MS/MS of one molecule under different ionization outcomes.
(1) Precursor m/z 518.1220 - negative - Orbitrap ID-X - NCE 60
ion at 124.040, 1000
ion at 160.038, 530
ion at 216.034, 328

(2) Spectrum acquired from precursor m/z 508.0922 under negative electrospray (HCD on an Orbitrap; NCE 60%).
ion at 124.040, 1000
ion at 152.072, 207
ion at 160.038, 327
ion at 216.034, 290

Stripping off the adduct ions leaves 473.1238 from 518.1220 as [M+HCOO]-; 473.1228 from 508.0922 as [M+Cl]-.
Formula: C20H22F3N3O5S
Fragments: from the [M+Cl]- precursor, 160.038 C7H5F3N-; 152.072 C8H10NO2-; 124.040 C6H6NO2-
Smiles: CCOC(=O)c1cc(S(=O)(=O)N2CCCC2C(=O)Nc2cccc(C(F)(F)F)c2)cn1C
Name: ETHYL 1-METHYL-4-[(2-{[3-(TRIFLUOROMETHYL)PHENYL]CARBAMOYL}PYRROLIDIN-1-YL)SULFONYL]-1H-PYRROLE-2-CARBOXYLATE
